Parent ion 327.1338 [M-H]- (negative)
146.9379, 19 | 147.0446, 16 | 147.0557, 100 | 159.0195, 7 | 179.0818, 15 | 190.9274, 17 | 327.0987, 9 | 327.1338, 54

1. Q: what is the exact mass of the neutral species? 328.1423
2. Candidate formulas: C13H21ClN6O2 (-1.1 ppm), C18H23ClF2O (+1.6 ppm), C11H25FN4O2S2 (+2.4 ppm), C16H19F3N2O2 (+3.7 ppm), C18H20N2O4 (-3.8 ppm); 24 CHNOPSFCl formulas within 5 ppm
3. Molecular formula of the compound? C18H20N2O4
4. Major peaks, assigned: 179.0818 C9H11N2O2-; 147.0557 C8H7N2O-; 147.0446 C9H7O2-
5. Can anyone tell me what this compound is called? N'-(2,3-dimethoxybenzylidene)-2-(4-methoxyphenyl)acetohydrazide
6. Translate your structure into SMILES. COc1ccc(CC(=O)NN=Cc2cccc(OC)c2OC)cc1
7. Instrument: Orbitrap ID-X
8. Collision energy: NCE 20%
